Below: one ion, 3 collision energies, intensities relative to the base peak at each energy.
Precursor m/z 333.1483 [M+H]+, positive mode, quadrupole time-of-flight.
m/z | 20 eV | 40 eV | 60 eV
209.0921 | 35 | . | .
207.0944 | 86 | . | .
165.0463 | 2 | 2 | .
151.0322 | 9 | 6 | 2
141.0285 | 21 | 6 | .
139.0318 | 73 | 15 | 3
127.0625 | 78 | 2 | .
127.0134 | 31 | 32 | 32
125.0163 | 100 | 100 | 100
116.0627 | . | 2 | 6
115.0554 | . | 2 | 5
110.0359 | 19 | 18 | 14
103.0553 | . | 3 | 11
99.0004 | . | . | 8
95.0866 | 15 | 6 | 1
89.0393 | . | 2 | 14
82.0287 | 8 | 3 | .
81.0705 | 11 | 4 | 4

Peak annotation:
207.0944 C13H16Cl+, 139.0318 C8H8Cl+, 127.0625 C4H7N4O+, 125.0163 C7H6Cl+, 103.0553 C8H7+, 95.0866 C7H11+, 89.0393 C7H5+, 81.0705 C6H9+
Give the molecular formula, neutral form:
C17H21ClN4O
Give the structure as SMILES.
Cc1n[nH]nc1C(=O)NC(c1cccc(Cl)c1)C1CCCCC1
